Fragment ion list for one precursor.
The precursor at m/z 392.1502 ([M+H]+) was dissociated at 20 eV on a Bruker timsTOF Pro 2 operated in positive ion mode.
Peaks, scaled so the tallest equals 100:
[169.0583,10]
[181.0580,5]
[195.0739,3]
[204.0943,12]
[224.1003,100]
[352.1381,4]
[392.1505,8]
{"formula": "C19H17F4N5", "smiles": "FC(F)n1c(CNC(C)c2nc3ccccc3n2C(F)F)nc2ccccc21"}
